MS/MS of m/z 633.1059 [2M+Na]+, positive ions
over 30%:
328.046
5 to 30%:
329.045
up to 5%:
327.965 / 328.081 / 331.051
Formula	C11H15NO7S
Instrument	Bruker timsTOF Pro 2
Collision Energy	20 eV
Ccs	245.2
